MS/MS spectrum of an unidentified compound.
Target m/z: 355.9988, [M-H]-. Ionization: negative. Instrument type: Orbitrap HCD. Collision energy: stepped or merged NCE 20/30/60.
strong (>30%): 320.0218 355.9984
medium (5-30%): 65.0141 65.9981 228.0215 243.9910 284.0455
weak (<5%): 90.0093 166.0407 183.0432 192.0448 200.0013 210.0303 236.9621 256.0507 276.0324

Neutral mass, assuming [M-H]-: 355.9988 + 1.0073 = 357.0061 Da.
Formula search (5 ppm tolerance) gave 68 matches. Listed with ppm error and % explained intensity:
C9H13Cl2N5O4S -1.3 ppm, 91%
C16H9ClN3O3P -2.6 ppm, 96%
C17H9Cl2N3O2 -3.1 ppm, 96%
Coverage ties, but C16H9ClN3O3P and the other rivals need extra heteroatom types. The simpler C17H9Cl2N3O2 is right (-3.1 ppm; RDBE 14).
Interpretation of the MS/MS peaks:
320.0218 C17H7ClN3O2-, loss of hydrogen chloride (ClH)
284.0455 C17H6N3O2-, loss of Cl2H2
210.0303 C11H4N3O2-, loss of C6H4Cl2
65.9981 C3NO-, loss of C14H8Cl2N2O
Bond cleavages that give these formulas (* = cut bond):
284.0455 *c1ccc(C(O)=C(C#N)c2nc3ccccc3c(=O)[nH]2)c(*)c1
210.0303 *C(O)=C(C#N)c1nc2ccccc2c(=O)[nH]1
65.9981 *C(O)=C(*)C#N
The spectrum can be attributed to Ciliobrevin A, C17H9Cl2N3O2, N#CC(=C(O)c1ccc(Cl)cc1Cl)c1nc2ccccc2c(=O)[nH]1.
